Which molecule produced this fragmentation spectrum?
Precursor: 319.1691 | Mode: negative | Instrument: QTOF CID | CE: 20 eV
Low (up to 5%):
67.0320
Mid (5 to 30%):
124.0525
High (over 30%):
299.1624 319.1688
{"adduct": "[M-H]-", "neutral_losses": "FH (hydrogen fluoride) to 299.1624", "formula": "C15H21FN6O", "groups": "amide, tertiary amine, pyrrolidine, imidazole, pyrazole", "smiles": "[nH]1ccc(C(=O)N(C)CC2CC(F)CN2Cc2nccn2C)n1"}
